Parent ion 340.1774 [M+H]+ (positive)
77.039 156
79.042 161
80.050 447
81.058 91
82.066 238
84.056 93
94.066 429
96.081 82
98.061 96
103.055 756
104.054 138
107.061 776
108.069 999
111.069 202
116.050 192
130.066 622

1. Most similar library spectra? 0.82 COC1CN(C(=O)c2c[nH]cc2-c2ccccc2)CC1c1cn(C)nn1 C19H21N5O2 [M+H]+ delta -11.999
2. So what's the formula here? C18H21N5O2
3. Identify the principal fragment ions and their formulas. 130.066 C9H8N+; 108.069 C6H8N2+; 107.061 C6H7N2+; 103.055 C8H7+; 80.050 C5H6N+
4. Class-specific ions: 77.039 = phenyl
5. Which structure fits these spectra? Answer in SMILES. COC1CN(C(=O)CCc2ccc(C#N)cc2)CC1c1cn(C)nn1
6. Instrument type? Bruker timsTOF Pro 2
7. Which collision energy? 60 eV
8. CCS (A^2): 169.6
